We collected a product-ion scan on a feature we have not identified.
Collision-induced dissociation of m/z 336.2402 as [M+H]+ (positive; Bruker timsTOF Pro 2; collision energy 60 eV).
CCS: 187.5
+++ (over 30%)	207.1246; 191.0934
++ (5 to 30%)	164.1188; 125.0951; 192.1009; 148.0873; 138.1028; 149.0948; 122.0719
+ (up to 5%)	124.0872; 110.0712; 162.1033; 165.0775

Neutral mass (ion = [M+H]+): 336.2402 - 1.0073 = 335.2329 Da.
Tolerance 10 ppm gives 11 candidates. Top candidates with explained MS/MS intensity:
C17H29N5O2 +2.4 ppm, 100%
C12H30ClN9 +4.9 ppm, 75%
C15H28F3N5 +9.7 ppm, 81%
Preferred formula C17H29N5O2 -- +2.4 ppm, RDBE 6, strongest fragment support.
Explaining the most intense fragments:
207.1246 C10H15N4O+, loss of C7H15NO
192.1009 C11H14NO2+, loss of C6H16N4
191.0934 C9H11N4O+, loss of C8H19NO
164.1188 C9H14N3+, loss of C8H16N2O2
148.0873 C8H10N3+, loss of C9H20N2O2
138.1028 C7H12N3+, loss of C10H18N2O2
125.0951 C8H13O+, loss of C9H17N5O
Fragments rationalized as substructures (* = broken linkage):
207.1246 *C(=O)NC1CCc2nc(C(C)C)nn2C1
164.1188 *C1CCc2nc(C(C)C)nn2C1
Confirmed: CCC1(C)CN(C(=O)NC2CCc3nc(C(C)C)nn3C2)CCO1 (C17H29N5O2).
